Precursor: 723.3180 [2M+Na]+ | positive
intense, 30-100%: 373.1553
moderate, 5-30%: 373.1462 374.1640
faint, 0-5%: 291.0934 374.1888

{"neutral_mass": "350.1642", "formula": "C18H23FN2O4", "precursor_ion": "C36H46F2N4NaO8+", "instrument": "Bruker timsTOF Pro 2", "collision_energy": "40 eV", "ccs": "273.6"}
